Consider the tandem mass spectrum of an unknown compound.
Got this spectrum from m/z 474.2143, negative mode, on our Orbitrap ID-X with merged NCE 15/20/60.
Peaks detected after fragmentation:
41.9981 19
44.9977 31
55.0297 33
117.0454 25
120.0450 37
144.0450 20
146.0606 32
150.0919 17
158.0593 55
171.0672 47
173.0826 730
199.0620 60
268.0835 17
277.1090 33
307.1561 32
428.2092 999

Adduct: [M+HCOO]-
Precursor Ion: C26H28N5O4-
Formula: C25H27N5O2
Rdbe: 15
Smiles: Cn1cnnc1-c1cccc(NC(=O)C2CC3CCCCC3N2C(=O)c2ccccc2)c1
